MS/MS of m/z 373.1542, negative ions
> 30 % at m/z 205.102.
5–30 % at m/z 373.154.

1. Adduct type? [M-H]-
2. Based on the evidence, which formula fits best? C15H26N4O5S
3. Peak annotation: 205.102 C8H17N2O2S-
4. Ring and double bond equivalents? 5
5. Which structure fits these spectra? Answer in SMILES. CS(=O)(=O)NCCC1CCCCN1C(=O)NCCN1C(=O)CCC1=O
6. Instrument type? Bruker timsTOF Pro 2
7. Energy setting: 20 eV
8. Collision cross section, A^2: 201.4
